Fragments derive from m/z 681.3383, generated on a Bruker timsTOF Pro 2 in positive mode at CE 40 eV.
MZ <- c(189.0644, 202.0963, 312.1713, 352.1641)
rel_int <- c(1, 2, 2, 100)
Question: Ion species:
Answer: [2M+Na]+
Question: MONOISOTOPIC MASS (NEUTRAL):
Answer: 329.1739
Question: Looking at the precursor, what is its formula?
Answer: C36H46N6NaO6+
Question: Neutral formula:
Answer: C18H23N3O3
Question: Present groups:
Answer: amide; alcohol; methoxy; benzene ring; pyrazole
Question: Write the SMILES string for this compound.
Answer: COc1ccc(C(CO)N(C)C(=O)c2cc3n(n2)CCCC3)cc1
Question: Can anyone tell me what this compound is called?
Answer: N-[2-hydroxy-1-(4-methoxyphenyl)ethyl]-N-methyl-4H,5H,6H,7H-pyrazolo[1,5-a]pyridine-2-carboxamide
